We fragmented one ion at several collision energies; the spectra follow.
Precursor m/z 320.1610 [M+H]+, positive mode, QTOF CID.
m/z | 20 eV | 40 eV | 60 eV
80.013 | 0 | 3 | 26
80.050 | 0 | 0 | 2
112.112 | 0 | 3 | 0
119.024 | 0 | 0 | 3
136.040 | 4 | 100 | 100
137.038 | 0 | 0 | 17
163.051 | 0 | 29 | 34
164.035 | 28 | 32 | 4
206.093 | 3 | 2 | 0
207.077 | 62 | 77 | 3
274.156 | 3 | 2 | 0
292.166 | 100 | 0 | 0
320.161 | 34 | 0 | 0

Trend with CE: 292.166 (C15H22N3O3+) dominant early, 136.040 (C7H6NO2+) dominant late.
1. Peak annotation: 292.166 C15H22N3O3+, 207.077 C10H11N2O3+, 164.035 C8H6NO3+, 163.051 C8H7N2O2+, 136.040 C7H6NO2+, 80.013 C4H2NO+
2. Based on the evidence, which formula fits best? C16H21N3O4
3. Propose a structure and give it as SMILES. c1cc(C(=O)N2CCNC(=O)C2CC(C)C)nc2c1OCCO2
